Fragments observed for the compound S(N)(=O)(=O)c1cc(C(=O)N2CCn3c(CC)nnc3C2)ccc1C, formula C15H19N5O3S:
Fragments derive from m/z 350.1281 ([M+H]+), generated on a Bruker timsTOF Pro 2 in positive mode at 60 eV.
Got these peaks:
tall (30-100%) | 89.040, 105.035, 117.034, 134.991, 151.099, 151.993, 153.001
medium (5-30%) | 180.996
